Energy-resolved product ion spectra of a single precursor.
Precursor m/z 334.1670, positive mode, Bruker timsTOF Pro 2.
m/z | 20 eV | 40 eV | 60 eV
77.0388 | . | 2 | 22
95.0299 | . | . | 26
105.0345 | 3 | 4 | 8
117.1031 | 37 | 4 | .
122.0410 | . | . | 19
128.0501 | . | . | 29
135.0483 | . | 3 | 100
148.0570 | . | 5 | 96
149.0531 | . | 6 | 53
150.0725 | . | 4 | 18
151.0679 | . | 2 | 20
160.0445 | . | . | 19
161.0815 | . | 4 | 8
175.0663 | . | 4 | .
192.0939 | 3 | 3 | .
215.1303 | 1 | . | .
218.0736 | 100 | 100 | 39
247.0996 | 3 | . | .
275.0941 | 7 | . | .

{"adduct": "[M+H]+", "formula": "C16H20FN5O2", "smiles": "CCCNC(=O)CNC(=O)Nc1cc(C)n(-c2cccc(F)c2)n1", "name": "2-({[1-(3-fluorophenyl)-5-methyl-1H-pyrazol-3-yl]carbamoyl}amino)-N-propylacetamide"}
